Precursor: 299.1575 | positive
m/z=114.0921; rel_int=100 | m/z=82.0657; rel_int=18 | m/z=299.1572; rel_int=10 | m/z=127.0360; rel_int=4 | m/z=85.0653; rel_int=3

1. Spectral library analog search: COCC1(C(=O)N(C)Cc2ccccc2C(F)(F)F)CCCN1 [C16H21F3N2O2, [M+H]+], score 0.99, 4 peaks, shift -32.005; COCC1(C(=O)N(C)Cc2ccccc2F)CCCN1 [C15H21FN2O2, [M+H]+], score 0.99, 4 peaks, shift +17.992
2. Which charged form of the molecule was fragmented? [M+H]+
3. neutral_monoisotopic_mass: 298.1493
4. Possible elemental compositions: C12H21F3N2O3 (-0.7 ppm), C15H20F2N2O2 (+3.2 ppm), C8H23N6O4P (-5.4 ppm), C17H27ClS (-6.6 ppm), C8H17F3N8O (+8.3 ppm); 26 CHNOPSFCl formulas within 10 ppm
5. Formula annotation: C15H20F2N2O2
6. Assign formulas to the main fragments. 127.0360 C7H5F2+, 114.0921 C6H12NO+, 82.0657 C5H8N+
7. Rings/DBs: 6
8. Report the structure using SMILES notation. COCC1(C(=O)N(C)Cc2ccc(F)cc2F)CCCN1
9. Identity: N-[(2,4-difluorophenyl)methyl]-2-(methoxymethyl)-N-methylpyrrolidine-2-carboxamide
10. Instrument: Bruker timsTOF Pro 2
11. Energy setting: 20/40/60 eV combined
12. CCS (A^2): 166.2
